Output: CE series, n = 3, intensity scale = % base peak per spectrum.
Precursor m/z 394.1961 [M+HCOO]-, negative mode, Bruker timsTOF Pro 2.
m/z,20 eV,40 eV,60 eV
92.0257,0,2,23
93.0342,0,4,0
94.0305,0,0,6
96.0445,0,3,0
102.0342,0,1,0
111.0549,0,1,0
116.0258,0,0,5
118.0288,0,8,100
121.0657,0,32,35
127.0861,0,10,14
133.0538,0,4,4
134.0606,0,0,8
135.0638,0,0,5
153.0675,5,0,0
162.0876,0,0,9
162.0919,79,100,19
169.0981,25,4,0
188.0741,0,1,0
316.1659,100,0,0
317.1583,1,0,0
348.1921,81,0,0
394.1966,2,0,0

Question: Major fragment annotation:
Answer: 348.1921 C18H26N3O4-, 316.1659 C17H22N3O3-, 169.0981 C8H13N2O2-, 162.0919 C10H12NO-, 121.0657 C8H9O-
Question: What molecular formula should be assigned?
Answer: C18H27N3O4
Question: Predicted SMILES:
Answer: O(CC)c1ccc(C(COC)NC(=O)NC2CCC(=O)N(C)C2)cc1
